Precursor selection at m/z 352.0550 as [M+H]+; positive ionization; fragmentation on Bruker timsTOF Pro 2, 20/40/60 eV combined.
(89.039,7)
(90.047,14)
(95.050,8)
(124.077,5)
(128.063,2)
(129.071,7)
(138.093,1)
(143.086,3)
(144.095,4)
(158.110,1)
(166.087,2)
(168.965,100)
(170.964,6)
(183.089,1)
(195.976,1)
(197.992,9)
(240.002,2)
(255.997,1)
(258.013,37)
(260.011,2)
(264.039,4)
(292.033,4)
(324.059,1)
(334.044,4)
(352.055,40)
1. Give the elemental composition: C16H18BrNO3
2. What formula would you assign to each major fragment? 258.013 C10H13BrNO2+, 168.965 C7H6Br+, 90.047 C7H6+
3. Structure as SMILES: O=C(O)CCN(Cc1cccc(Br)c1)C(=O)C1CC12CC2
